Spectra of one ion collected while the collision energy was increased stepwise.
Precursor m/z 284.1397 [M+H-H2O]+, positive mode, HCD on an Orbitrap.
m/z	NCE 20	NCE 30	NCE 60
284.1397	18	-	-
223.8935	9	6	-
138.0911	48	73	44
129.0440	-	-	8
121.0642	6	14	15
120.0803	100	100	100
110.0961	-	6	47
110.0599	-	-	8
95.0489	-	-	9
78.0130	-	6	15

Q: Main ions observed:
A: 138.0911 C8H12NO+; 121.0642 C8H9O+; 120.0803 C8H10N+; 110.0961 C7H12N+
Q: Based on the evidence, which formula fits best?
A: C16H19N3O3
Q: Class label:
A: Organoheterocyclic compounds > Diazanaphthalenes
Q: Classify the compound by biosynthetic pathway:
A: Alkaloids > Anthranilic acid alkaloids > Quinazoline alkaloids
Q: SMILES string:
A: O=C(CC1NCCCC1O)Cn1cnc2ccccc2c1=O
Q: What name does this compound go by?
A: Febrifugine
